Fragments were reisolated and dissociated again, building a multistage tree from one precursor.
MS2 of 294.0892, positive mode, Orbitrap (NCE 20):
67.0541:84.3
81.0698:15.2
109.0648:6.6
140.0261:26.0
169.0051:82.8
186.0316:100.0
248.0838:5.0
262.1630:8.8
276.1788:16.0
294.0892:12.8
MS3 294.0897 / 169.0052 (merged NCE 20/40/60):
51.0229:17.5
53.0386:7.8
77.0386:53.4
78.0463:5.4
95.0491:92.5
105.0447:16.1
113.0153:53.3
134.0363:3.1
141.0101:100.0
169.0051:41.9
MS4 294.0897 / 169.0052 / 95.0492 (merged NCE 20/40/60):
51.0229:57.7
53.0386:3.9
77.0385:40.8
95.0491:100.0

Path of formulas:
C15H17ClNO3+, minus C7H11NO gives C8H6ClO2+
Q: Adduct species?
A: [M+H]+
Q: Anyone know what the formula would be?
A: C15H16ClNO3
Q: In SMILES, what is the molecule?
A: O=C(CC1C=CCC1)NC(C(=O)O)c1ccc(Cl)cc1
